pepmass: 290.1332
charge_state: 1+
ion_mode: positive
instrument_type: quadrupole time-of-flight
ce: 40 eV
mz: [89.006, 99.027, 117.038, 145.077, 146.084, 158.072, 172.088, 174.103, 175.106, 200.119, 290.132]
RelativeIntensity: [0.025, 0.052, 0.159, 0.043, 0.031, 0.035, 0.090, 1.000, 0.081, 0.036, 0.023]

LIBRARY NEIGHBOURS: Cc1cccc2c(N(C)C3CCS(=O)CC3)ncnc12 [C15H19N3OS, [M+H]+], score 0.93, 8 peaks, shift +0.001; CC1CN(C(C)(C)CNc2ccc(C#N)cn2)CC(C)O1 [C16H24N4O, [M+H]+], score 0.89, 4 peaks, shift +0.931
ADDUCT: [M+H]+
CANDIDATE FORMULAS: C7H21ClFN7S (+2.6 ppm), C15H19N3OS (+3.6 ppm), C14H21ClFNO2 (+5.0 ppm), C12H15N7O2 (-9.7 ppm); 27 CHNOPSFCl formulas within 10 ppm
FORMULA: C15H19N3OS
RDBE: 8
NAME: 4-[methyl(5-methylquinazolin-4-yl)amino]-1lambda4-thian-1-one
SMILES: Cc1cccc2ncnc(N(C)C3CCS(=O)CC3)c12
